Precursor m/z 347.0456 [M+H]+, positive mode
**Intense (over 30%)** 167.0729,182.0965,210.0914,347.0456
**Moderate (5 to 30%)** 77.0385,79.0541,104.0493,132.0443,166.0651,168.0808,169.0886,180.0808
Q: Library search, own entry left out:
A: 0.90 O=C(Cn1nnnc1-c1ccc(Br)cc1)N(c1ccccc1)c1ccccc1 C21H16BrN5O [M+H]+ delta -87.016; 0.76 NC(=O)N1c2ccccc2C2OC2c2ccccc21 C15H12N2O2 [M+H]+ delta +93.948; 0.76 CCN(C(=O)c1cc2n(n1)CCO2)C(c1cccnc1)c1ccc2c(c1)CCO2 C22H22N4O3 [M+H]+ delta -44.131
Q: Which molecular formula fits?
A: C16H12Cl2N4O
Q: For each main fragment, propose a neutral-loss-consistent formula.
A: 210.0914 C14H12NO+; 182.0965 C13H12N+; 180.0808 C13H10N+; 169.0886 C12H11N+; 168.0808 C12H10N+; 167.0729 C12H9N+; 104.0493 C7H6N+; 77.0385 C6H5+
Q: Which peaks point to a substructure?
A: 77.0385 = phenyl
Q: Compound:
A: 2-(3,5-dichloro-1H-1,2,4-triazol-1-yl)-N,N-diphenylacetamide
Q: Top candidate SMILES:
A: O=C(Cn1nc(Cl)nc1Cl)N(c1ccccc1)c1ccccc1
Q: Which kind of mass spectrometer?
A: Orbitrap ID-X, MSn scans merged into one pseudo-MS2
Q: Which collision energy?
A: NCE 20/30/40/60 merged
